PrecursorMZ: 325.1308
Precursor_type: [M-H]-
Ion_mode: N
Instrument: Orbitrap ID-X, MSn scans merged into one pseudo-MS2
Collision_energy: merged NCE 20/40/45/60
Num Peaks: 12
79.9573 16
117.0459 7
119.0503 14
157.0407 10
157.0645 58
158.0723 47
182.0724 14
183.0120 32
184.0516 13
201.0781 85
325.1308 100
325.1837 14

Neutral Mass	326.1379
Formula	C17H18N4O3
Fragments	201.0781 C10H9N4O-; 184.0516 C10H6N3O-; 182.0724 C11H8N3-; 158.0723 C9H8N3-; 157.0645 C9H7N3-
Smiles	O=C(N)c1ccn(-c2ccc(NC(=O)C3CC4CCC3O4)cc2)n1
